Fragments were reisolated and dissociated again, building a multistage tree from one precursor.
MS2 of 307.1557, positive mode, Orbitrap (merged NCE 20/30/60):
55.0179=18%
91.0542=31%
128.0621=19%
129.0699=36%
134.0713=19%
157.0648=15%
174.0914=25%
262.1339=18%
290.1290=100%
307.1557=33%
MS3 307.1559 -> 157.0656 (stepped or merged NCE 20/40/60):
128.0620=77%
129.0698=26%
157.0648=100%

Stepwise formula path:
C18H19N4O+ -(C7H10N4)-> C11H9O+
Question: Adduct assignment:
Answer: [M+H]+
Question: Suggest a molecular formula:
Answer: C18H18N4O
Question: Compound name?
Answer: rac-4-methyl-6-{[(2R,3S)-6-oxo-2-phenylpiperidin-3-yl]amino}pyridine-3-carbonitrile
Question: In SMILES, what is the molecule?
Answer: C1(Nc2cc(C)c(C#N)cn2)CCC(=O)NC1c1ccccc1
